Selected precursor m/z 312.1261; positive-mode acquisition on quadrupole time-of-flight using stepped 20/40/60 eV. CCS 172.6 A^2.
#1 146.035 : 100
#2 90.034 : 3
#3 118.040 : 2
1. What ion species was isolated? [M+H]+
2. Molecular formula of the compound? C16H14FN5O
3. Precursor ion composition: C16H15FN5O+
4. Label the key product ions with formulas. 146.035 C7H4N3O+
5. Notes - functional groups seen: amide; aniline nitrogen; benzene ring; pyrazole; aryl fluoride
6. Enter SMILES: C(=O)(Nc1ccc(F)cc1NC1CC1)c1cnn2ncccc12
